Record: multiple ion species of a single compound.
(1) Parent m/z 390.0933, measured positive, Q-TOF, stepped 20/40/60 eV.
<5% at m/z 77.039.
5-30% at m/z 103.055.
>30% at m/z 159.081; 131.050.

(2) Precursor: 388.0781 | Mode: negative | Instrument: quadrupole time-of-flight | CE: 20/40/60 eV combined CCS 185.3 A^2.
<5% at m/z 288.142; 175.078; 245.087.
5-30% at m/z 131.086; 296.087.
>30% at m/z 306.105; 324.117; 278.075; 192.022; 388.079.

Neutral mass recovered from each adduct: 389.0860 from 390.0933 as [M+H]+; 389.0854 from 388.0781 as [M-H]-.
- Assigned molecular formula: C20H20ClNO3S
- Formula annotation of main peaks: from the [M+H]+ precursor, 159.081 C11H11O+; 131.050 C9H7O+; 103.055 C8H7+; 77.039 C6H5+
- Connectivity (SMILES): CN(C(=O)c1ccc(C2CCC2)cc1)C1CS(=O)(=O)c2ccc(Cl)cc21
